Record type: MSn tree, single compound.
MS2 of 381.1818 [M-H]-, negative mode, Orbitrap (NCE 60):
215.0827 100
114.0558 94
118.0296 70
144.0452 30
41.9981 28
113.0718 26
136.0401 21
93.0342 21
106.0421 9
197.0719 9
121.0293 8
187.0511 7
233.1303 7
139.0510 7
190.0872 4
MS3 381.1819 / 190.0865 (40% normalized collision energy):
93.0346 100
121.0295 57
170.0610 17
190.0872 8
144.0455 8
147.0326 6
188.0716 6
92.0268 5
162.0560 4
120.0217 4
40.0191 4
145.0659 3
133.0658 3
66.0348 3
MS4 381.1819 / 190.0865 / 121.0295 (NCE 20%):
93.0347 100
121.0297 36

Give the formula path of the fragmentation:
C22H25N2O4-, minus C11H13NO2 gives C11H12NO2-, minus C4H7N gives C7H5O2-
formula: C22H26N2O4
smiles: CCOc1ccccc1C(=O)N1CCCC1C(=O)NCCc1ccc(O)cc1
